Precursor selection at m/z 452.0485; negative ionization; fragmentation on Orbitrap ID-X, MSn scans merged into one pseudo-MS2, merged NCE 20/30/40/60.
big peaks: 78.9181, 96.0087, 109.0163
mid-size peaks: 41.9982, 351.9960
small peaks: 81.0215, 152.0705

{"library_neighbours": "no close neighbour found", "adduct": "[M-H]-", "neutral_mass": "453.0576", "formula": "C23H20BrNO4", "class": "Aryltetralin lignans", "smiles": "CC(C)C(C(=O)O)N1C(=O)C2C3c4ccccc4C(Br)(c4ccccc43)C2C1=O"}
